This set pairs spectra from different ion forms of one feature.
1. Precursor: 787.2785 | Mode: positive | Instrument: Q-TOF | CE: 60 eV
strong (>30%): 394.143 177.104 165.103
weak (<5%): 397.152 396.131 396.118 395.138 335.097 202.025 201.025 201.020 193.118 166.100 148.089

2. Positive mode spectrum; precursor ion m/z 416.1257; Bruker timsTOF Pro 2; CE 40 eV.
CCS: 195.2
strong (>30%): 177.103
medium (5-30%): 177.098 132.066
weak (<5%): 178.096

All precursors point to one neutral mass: 393.1356 from 787.2785 as [2M+H]+; 393.1365 from 416.1257 as [M+Na]+.
formula: C18H23N3O5S
fragments: from the [2M+H]+ precursor, 394.143 C18H24N3O5S+, 165.103 C9H13N2O+
smiles: COc1ccc(S(=O)(=O)NCc2ccc(N3CCOCC3)nc2)cc1OC
